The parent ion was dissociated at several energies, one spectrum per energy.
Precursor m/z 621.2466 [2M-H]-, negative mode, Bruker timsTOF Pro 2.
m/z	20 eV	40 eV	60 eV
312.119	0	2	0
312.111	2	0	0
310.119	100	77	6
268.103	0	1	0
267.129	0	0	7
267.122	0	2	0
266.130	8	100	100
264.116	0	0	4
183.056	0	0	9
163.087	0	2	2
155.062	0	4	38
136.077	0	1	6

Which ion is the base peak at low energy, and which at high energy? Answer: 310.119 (C17H16N3O3-) and 266.130 (C16H16N3O-), respectively.
Question: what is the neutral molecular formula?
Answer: C17H17N3O3
Question: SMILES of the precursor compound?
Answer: O=C(O)C1CCCCN1C(=O)c1cnc(-c2ccccc2)nc1
Question: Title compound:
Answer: (2R)-1-(2-phenylpyrimidine-5-carbonyl)piperidine-2-carboxylic acid
